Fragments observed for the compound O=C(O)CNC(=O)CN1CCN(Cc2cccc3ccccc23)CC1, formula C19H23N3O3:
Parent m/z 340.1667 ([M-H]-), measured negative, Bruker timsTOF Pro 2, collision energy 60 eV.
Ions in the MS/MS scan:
M/Z, abundance (%), annotation
74.025, 100, C2H4NO2-
99.056, 4, C4H7N2O-
127.056, 12, C10H7-
141.072, 10, C11H9-
166.067, 11, C12H8N-
CCS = 194.6
